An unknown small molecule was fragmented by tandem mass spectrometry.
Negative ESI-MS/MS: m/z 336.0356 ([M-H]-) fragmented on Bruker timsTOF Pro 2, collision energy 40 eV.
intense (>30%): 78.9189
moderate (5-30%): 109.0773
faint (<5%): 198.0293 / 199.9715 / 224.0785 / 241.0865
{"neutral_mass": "337.0426", "precursor_ion": "C14H15BrN3O2-", "fragments": "109.0773 C6H9N2-, 78.9189 Br-", "diagnostic_ions": "78.9189 = bromide", "formula": "C14H16BrN3O2", "rdbe": "8", "groups": "amide; methoxy; benzene ring; pyrazole; aryl bromide", "name": "N-(2-bromo-5-methoxyphenyl)-5-(propan-2-yl)-1H-pyrazole-3-carboxamide", "smiles": "COc1ccc(Br)c(NC(=O)c2cc(C(C)C)[nH]n2)c1"}
